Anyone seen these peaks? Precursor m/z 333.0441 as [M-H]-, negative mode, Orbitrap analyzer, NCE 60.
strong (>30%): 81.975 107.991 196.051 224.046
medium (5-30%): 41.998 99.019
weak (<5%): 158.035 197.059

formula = C17H10N4O2S
smiles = N#Cc1ccsc1C(=O)Nc1ccc2nc(-c3ccco3)[nH]c2c1
